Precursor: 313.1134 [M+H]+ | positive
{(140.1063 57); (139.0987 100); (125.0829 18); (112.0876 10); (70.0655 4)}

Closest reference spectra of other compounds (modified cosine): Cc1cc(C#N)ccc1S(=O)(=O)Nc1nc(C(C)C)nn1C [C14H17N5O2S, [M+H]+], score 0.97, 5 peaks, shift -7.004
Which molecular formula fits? C13H17FN4O2S
Note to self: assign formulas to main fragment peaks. 112.0876 C5H10N3+
Elucidated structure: Cc1ccc(S(=O)(=O)Nc2nc(C(C)C)nn2C)cc1F
Any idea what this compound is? 3-fluoro-4-methyl-N-[1-methyl-3-(propan-2-yl)-1H-1,2,4-triazol-5-yl]benzene-1-sulfonamide
Which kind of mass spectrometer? Bruker timsTOF Pro 2
Which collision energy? 40 eV
Collision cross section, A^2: 172.0
